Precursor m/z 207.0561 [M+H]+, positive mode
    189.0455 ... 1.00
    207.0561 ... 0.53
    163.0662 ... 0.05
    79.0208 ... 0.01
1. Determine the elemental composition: C10H7FN2O2
2. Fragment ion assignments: 189.0455 C10H6FN2O+, 163.0662 C9H8FN2+
3. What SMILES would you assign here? O=C(O)c1cn[nH]c1-c1ccc(F)cc1
4. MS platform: Orbitrap ID-X
5. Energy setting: NCE 20
